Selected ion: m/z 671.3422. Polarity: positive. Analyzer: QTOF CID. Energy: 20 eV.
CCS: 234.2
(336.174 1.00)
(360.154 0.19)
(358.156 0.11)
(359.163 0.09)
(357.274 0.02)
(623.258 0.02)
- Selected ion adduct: [2M+H]+
- Give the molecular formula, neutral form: C17H25N3O2S
- Which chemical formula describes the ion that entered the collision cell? C34H51N6O4S2+
- SMILES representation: Cc1cccc2[nH]cc(CCNS(=O)(=O)N(C)C(C)C3CC3)c12
